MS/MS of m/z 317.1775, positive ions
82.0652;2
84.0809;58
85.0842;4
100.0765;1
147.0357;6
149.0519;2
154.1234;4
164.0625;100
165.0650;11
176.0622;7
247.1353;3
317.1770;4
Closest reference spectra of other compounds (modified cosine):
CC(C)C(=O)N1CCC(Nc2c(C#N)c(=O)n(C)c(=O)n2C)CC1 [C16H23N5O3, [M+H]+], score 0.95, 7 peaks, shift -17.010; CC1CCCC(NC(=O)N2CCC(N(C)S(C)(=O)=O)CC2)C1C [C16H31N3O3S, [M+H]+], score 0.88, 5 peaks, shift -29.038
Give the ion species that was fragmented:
[M+H]+
Possible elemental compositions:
C17H21FN4O (+0.9 ppm), C13H26F2O6 (+1.5 ppm), C18H30Cl2 (-7.1 ppm), C10H26FN4O4P (+8.4 ppm), C14H25FN4OS (-9.8 ppm); 26 CHNOPSFCl formulas within 10 ppm
Suggest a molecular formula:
C17H21FN4O
Total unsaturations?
9
Can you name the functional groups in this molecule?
amide, benzene ring, piperidine, pyrimidine, aryl fluoride
Annotated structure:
CC(C)C(=O)N1CCC(Nc2ncnc3cccc(F)c23)CC1
Instrument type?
Bruker timsTOF Pro 2
CE:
40 eV
CCS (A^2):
179.9
